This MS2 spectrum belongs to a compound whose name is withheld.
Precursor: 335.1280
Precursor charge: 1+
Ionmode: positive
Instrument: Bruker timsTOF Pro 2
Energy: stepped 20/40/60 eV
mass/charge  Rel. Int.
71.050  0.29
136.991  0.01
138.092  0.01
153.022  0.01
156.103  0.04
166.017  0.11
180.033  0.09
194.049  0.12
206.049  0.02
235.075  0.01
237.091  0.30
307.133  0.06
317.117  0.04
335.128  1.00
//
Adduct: [M+H]+
Formula: C16H19ClN4O2
Smiles: N#Cc1cnc(N2CCCN(C(=O)C3CCCO3)CC2)c(Cl)c1
